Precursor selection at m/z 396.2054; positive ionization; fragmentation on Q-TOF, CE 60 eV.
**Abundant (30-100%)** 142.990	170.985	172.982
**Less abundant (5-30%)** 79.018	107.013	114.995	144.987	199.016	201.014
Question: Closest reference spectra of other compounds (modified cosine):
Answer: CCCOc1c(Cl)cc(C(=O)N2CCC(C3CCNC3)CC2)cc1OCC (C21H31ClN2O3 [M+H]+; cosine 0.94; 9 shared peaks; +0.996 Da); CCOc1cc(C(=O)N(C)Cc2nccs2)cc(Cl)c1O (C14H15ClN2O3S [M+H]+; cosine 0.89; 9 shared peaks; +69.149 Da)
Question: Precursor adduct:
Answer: [M+H]+
Question: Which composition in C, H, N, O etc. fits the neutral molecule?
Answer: C20H30ClN3O3
Question: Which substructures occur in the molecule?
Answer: amide; secondary amine; tertiary amine; benzene ring; piperazine; pyrrolidine; aryl chloride
Question: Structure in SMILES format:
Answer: CCCOc1c(Cl)cc(C(=O)N2CCN(C3CCNC3)CC2)cc1OCC
